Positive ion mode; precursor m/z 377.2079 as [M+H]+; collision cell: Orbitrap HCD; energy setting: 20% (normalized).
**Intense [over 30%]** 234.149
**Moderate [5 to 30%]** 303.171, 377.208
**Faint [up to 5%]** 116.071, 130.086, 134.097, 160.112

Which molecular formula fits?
C20H28N2O5
Substructures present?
carboxylic acid; ester; amide; secondary amine; benzene ring; pyrrolidine
Please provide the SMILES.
CCOC(=O)C(CCc1ccccc1)NC(C)C(=O)N1CCCC1C(=O)O
Name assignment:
enalapril
